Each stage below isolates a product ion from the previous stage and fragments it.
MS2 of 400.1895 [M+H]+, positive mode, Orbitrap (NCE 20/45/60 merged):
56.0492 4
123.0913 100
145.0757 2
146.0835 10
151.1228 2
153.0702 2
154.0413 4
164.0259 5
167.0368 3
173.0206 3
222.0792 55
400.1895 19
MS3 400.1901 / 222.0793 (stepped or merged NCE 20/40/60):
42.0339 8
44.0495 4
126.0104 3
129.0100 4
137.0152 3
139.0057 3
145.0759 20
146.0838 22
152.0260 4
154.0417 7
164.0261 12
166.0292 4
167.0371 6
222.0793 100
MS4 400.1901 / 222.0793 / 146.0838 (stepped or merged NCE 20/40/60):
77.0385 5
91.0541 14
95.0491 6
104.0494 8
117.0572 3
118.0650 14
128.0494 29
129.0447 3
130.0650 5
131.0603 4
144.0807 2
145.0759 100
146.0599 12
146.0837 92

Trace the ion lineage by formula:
C21H27ClN5O+, minus C10H14N2O gives C11H13ClN3+, minus C2H3ClN gives C9H10N2+
FORMULA	C21H26ClN5O
SMILES	Cc1nn(-c2ccc(Cl)cc2)c(NC(=O)C(C)Cc2c(C)nn(C)c2C)c1C
